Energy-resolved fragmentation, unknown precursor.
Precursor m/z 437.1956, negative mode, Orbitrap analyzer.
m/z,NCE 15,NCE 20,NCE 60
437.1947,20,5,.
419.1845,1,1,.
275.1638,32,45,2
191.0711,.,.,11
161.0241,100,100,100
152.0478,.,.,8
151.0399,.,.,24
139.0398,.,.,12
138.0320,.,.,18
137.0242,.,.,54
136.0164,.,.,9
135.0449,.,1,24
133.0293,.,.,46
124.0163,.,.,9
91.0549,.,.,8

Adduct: [M-H]-
Formula: C26H30O6
Np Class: Shikimates and Phenylpropanoids; Flavonoids
Name: Kurarinone
Smiles: c1cc(C2CC(=O)c3c(OC)cc(O)c(CC(CC=C(C)C)C(=C)C)c3O2)c(O)cc1O
